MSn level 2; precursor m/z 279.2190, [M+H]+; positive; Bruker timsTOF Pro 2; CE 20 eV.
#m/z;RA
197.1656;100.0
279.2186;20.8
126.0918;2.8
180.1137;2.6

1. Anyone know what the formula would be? C15H26N4O
2. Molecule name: 2,2-dimethyl-N-[2-methyl-3-(2-methyl-1H-imidazol-1-yl)propyl]pyrrolidine-1-carboxamide
3. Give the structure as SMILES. Cc1nccn1CC(C)CNC(=O)N1CCCC1(C)C
